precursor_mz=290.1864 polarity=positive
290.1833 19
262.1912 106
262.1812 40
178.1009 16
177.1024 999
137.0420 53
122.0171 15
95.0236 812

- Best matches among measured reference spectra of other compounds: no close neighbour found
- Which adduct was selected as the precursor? [M+H-H2O]+
- Formulas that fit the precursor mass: C16H25N3O3 (+0.3 ppm), C9H25N9OS (-1.9 ppm), C10H26N7O2P (+3.7 ppm), C16H28ClF2N (+6.0 ppm), C16H25F4N (-8.5 ppm); 14 CHNOPSFCl formulas within 10 ppm
- Suggest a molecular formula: C16H25N3O3
- Substructure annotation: carboxylic acid; amide; pyrazole
- Elucidated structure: CC(C)(C)C(NC(=O)c1cnn(C2CCCCC2)c1)C(=O)O
- Instrument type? Bruker timsTOF Pro 2
- Energy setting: stepped 20/40/60 eV
- Collision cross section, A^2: 175.6
